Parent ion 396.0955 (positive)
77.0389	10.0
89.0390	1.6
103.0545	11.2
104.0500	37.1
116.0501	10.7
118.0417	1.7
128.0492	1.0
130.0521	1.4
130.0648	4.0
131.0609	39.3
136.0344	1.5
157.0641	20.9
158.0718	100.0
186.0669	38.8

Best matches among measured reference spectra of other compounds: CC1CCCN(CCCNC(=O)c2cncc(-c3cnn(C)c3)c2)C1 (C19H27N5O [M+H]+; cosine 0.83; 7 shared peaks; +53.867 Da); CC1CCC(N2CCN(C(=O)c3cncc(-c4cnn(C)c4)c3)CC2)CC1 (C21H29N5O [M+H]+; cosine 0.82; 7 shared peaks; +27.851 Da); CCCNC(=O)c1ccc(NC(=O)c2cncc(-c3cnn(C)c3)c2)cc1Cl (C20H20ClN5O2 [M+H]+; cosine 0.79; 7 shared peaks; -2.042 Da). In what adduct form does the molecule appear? [M+H]+. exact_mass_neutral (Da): 395.0875. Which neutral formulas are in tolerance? C12H14F4N7O2P (-0.1 ppm), C19H17N5OS2 (+2.0 ppm), C12H24ClFNO8P (-7.6 ppm); 171 CHNOPSFCl formulas within 10 ppm. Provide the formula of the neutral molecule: C19H17N5OS2. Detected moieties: amide, benzene ring, thiophene, thiazole. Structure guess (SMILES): Cc1ccc(-c2nc(NC(=O)c3ccc(Cc4nnc[nH]4)cc3)sc2C)s1. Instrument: Bruker timsTOF Pro 2. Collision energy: 60 eV. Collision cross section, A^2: 204.1.
